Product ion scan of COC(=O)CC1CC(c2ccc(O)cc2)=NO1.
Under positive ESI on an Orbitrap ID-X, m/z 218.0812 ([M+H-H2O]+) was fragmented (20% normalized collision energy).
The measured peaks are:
data <- data.frame(masses = c(218.082, 186.055, 176.071, 99.044, 160.039),
  heights = c(100, 36, 11, 7, 4))
